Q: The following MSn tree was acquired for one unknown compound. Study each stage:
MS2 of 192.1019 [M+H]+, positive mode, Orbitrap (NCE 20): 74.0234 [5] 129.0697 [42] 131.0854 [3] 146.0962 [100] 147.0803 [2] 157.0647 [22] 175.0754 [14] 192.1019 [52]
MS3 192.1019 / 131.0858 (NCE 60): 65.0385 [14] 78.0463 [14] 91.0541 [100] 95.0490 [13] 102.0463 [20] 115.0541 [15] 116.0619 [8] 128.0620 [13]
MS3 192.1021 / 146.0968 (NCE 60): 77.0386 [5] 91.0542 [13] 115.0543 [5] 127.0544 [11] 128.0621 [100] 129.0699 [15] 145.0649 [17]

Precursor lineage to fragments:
C11H14NO2+, minus CH3NO2 gives C10H11+
C11H14NO2+, minus CH2O2 gives C10H12N+
FORMULA	C11H13NO2
SMILES	O=C(O)C1CCC(c2ccccc2)N1
